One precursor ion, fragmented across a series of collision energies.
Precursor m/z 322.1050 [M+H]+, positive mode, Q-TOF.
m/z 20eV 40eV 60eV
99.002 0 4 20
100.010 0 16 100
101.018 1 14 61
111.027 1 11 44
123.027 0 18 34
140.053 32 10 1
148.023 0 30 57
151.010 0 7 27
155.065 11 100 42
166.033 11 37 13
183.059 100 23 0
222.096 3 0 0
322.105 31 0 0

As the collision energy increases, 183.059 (C8H11N2OS+) gives way to 100.010 (C3H4N2S+) as the dominant ion.
Q: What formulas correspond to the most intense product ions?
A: 183.059 C8H11N2OS+; 166.033 C8H8NOS+; 155.065 C7H11N2S+; 151.010 C7H5NOS+; 148.023 C8H6NS+; 140.053 C7H10NS+; 123.027 C7H7S+; 111.027 C6H7S+
Q: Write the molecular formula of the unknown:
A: C15H19N3OS2
Q: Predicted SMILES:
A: CC(C)C(Sc1ncc[nH]1)C(=O)N1CCc2sccc2C1
Q: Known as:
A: 2-(1H-imidazol-2-ylsulfanyl)-3-methyl-1-{4H,5H,6H,7H-thieno[3,2-c]pyridin-5-yl}butan-1-one
